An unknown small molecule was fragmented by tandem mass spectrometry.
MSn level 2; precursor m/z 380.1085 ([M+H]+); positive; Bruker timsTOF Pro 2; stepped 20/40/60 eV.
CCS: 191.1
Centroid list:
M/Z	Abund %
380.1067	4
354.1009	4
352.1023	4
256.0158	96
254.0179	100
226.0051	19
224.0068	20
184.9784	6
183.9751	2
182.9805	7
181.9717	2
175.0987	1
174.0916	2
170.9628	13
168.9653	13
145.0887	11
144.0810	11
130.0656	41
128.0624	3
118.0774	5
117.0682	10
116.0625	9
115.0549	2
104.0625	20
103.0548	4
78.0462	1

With [M+H]+ as the ion type, we get M = 380.1085 - 1.0073 = 379.1012.
The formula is C16H22BrN5O (+1.2 ppm, RDBE 8).
Consistent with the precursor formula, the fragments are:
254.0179 C11H13BrNO+, loss of C5H10N4
224.0068 C10H11BrN+, loss of C6H12N4O
168.9653 C7H6Br+, loss of C9H17N5O
145.0887 C10H11N+, loss of C6H12BrN4O
144.0810 C10H10N+, loss of C6H13BrN4O
130.0656 C9H8N+, loss of C7H15BrN4O
117.0682 C9H9+, loss of C7H14BrN5O
116.0625 C9H8+, loss of C7H15BrN5O
104.0625 C8H8+, loss of C8H15BrN5O
For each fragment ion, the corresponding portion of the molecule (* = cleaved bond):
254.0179 *CN1CCOC(c2ccc(Br)cc2)C1
168.9653 *C(*)c1ccc(Br)cc1
Formula C16H22BrN5O - structure C1CN(Cc2nnnn2CCCC)CC(c2ccc(Br)cc2)O1.
